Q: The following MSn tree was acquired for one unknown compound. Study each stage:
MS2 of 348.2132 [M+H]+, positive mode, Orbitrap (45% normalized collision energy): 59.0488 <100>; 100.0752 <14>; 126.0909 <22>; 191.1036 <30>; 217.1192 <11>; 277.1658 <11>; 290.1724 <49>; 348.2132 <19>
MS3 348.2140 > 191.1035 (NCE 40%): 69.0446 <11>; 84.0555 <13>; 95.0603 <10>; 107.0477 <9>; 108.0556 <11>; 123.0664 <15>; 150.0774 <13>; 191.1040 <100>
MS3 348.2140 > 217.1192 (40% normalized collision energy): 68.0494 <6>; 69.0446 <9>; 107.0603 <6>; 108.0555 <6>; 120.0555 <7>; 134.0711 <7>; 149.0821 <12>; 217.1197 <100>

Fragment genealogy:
C16H26N7O2+ -(C8H15NO2)-> C8H11N6+
C16H26N7O2+ -(C6H13NO2)-> C10H13N6+
{"formula": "C16H25N7O2", "smiles": "COCCn1c(-c2ccnn2C)nnc1N1CCN2CCOCC2C1"}
